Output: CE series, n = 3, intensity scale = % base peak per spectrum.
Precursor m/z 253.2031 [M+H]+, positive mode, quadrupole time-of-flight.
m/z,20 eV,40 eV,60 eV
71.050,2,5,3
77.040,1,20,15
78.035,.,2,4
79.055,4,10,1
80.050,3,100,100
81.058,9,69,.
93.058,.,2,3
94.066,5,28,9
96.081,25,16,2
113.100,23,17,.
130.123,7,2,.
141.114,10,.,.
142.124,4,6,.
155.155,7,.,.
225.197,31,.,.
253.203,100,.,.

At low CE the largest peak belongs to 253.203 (C13H25N4O+); by high CE, 80.050 (C5H6N+) is largest.
formula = C13H24N4O
smiles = O1CCCC1C(CC)NCc1cn(C(C)C)nn1
